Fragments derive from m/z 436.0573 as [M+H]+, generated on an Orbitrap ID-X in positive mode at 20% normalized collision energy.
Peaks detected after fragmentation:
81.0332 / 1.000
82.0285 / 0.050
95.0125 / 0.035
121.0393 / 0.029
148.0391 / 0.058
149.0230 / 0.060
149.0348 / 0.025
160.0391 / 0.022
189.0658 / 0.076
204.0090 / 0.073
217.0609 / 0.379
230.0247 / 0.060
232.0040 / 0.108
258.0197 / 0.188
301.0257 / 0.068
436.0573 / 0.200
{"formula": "C19H12F3N3O4S", "smiles": "N1(C(=O)c2cc(-c3ccco3)on2)CC(Oc2nc3c(C(F)(F)F)cccc3s2)C1"}
